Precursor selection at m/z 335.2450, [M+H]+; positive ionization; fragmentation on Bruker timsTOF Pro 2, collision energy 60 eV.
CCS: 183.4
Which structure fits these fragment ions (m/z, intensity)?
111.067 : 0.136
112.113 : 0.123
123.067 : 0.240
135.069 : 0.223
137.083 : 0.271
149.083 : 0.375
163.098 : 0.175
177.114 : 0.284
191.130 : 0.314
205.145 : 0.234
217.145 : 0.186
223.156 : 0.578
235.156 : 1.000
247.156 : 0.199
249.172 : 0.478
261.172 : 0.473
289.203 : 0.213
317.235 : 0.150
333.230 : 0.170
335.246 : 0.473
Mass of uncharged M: 334.2369. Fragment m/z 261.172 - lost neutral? C4H10O. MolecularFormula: C18H30N4O2. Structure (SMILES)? C(CO)C1CCCN(c2nccc(N3CCCC(CCO)C3)n2)C1.
